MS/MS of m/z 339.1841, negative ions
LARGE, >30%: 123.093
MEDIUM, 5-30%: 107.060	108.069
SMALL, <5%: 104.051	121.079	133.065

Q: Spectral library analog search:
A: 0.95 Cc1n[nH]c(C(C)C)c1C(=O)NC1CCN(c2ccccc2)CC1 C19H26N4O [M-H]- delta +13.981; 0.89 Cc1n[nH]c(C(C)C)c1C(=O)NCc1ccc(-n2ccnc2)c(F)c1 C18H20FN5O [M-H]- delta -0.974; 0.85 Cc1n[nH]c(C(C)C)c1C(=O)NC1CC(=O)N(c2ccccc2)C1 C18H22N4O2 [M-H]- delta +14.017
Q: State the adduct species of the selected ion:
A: [M-H]-
Q: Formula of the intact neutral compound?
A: C19H24N4O2
Q: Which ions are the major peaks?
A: 123.093 C7H11N2-, 108.069 C6H8N2-, 107.060 C6H7N2-
Q: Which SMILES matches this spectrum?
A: Cc1n[nH]c(C(C)C)c1C(=O)NCc1ccc(C(=O)NC2CC2)cc1
Q: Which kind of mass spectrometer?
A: Bruker timsTOF Pro 2
Q: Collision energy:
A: 60 eV
Q: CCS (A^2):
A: 199.4
